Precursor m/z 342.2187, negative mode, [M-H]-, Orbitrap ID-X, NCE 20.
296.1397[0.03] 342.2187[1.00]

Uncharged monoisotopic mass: 343.2260
What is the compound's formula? C20H29N3O2
What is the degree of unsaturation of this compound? 8
Which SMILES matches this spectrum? CN(CC12CC3CC(CC(C3)C1)C2)C(=O)c1cn[nH]c1C1CCOC1
